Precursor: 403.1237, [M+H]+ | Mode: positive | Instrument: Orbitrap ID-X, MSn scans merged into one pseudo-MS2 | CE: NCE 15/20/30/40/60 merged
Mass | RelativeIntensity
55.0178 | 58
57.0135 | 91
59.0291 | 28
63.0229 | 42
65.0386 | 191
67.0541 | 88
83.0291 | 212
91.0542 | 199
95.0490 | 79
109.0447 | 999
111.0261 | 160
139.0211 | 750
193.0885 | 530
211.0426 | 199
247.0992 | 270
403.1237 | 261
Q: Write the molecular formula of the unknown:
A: C19H19FN4O3S
Q: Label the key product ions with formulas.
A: 193.0885 C9H10FN4+; 139.0211 C7H7OS+; 109.0447 C7H6F+
Q: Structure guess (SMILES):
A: Cc1ccc(S(=O)(=O)CCC(=O)Nc2ncn(Cc3cccc(F)c3)n2)cc1
Q: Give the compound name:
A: N-{1-[(3-fluorophenyl)methyl]-1H-1,2,4-triazol-3-yl}-3-(4-methylbenzenesulfonyl)propanamide
